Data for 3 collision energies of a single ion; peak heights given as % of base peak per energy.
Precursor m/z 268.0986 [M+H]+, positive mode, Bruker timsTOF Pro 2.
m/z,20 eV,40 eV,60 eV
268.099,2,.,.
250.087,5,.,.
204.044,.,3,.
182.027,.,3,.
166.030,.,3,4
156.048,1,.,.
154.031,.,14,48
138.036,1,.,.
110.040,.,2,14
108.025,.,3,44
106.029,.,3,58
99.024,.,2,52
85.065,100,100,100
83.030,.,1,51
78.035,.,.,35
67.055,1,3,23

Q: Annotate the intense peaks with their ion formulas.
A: 154.031 C7H5FNO2+; 110.040 C6H5FN+; 108.025 C6H3FN+; 106.029 C6H4NO+; 85.065 C5H9O+; 67.055 C5H7+
Q: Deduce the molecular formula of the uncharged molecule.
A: C13H14FNO4
Q: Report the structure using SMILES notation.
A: O=C(O)c1ccc(F)c(NC(=O)C2CCCCO2)c1
Q: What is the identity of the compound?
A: 4-fluoro-3-(oxane-2-amido)benzoic acid
